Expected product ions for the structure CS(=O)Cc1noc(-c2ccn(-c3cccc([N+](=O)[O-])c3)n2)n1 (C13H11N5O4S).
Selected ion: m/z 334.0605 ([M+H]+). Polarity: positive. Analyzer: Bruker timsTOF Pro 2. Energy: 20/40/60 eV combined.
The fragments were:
[216.0415, 100]
[271.0706, 89] (C12H9N5O3+)
[170.0486, 80]
[115.0423, 15]
[142.0534, 14]
[189.0540, 11]
[215.0570, 11]
[254.0681, 9] (C12H8N5O2+)
[334.0614, 7] (C13H12N5O4S+)
CCS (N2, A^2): 177.8
